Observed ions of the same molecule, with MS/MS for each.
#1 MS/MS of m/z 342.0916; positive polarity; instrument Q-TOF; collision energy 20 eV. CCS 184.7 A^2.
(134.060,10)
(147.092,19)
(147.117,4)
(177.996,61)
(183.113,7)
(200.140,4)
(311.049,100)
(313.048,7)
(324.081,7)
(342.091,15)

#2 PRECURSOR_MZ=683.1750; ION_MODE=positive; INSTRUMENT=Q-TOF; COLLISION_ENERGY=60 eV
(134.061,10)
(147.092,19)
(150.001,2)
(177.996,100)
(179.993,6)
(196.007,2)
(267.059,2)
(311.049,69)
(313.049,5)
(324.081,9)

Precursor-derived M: 341.0843 from 342.0916 as [M+H]+, 341.0839 from 683.1750 as [2M+H]+.
formula	C17H15N3O3S
fragments	from the [M+H]+ precursor, 324.081 C17H14N3O2S+, 311.049 C16H11N2O3S+, 177.996 C8H4NO2S+, 147.092 C9H11N2+, 134.060 C8H8NO+
smiles	CNC(=O)c1ccc(C)c(NC(=O)c2csc(-c3ccoc3)n2)c1
